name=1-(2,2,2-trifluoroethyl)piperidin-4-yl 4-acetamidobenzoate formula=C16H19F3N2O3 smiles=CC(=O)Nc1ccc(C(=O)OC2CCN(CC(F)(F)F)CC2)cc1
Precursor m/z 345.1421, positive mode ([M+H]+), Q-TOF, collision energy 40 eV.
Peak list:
>30% | 112.037 [C3H5F3N+]
5-30% | 92.031 [C3H4F2N+],94.065 [C6H8N+],120.045 [C7H6NO+],162.056,166.084 [C7H11F3N+],180.066 [C9H10NO3+]
